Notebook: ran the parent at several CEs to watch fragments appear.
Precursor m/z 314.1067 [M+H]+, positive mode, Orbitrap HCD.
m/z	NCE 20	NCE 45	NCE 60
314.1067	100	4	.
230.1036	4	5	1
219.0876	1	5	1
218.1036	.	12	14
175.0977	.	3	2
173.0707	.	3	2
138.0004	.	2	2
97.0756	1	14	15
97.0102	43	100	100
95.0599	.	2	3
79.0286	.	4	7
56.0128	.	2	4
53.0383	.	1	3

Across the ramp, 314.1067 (C15H16N5OS+) is the base peak at the low end and 97.0102 (C5H5S+) at the high end.
Q: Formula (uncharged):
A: C15H15N5OS
Q: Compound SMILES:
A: Cc1cc(C)n(-c2ccc(C(=O)NCc3cccs3)nn2)n1
